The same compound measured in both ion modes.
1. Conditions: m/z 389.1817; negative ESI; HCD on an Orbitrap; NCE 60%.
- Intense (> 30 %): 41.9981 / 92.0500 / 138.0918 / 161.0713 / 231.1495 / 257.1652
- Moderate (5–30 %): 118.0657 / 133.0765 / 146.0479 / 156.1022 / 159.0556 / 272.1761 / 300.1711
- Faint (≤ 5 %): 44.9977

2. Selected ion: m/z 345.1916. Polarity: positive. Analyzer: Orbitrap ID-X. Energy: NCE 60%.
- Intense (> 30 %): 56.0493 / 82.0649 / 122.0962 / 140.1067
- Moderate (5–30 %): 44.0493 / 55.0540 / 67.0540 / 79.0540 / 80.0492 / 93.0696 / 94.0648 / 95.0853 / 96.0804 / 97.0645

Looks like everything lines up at 344.1835 from 389.1817 as [M+HCOO]-; 344.1843 from 345.1916 as [M+H]+ neutral.
formula: C18H24N4O3
fragments: from the [M+HCOO]- precursor, 231.1495 C14H19N2O-, 161.0713 C9H9N2O-, 138.0918 C8H12NO-, 92.0500 C6H6N-, 41.9981 CNO-
smiles: CC1(c2cccc(NC(=O)CCC3CCNCC3)c2)NC(=O)NC1=O
